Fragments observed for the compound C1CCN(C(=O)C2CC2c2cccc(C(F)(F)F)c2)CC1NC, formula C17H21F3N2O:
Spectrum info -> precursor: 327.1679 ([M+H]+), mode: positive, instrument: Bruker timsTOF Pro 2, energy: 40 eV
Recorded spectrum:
MAJOR (30-100%): 84.082 [C5H10N+],144.058 [C10H8O+],193.047 [C11H7F2O+],195.043 [C11H6F3+],213.053 [C11H8F3O+] | MODERATE (5-30%): 127.055,165.052,185.058 [C10H8F3+],223.049,296.127 [C16H17F3NO+] | MINOR (0-5%): 116.063,145.046,159.042 [C8H6F3+]
